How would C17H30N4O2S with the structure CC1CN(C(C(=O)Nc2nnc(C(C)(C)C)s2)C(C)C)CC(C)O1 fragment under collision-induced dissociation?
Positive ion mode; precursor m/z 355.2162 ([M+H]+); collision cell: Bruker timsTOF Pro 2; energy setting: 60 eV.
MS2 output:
strong (>30%): 170.155 [C10H20NO+] 114.092 [C6H12NO+]
medium (5-30%): 96.082 [C6H10N+] 112.113 [C7H14N+] 155.131
weak (<5%): 140.108 [C8H14NO+] 98.097 [C6H12N+] 126.129 [C8H16N+]
CCS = 194.1
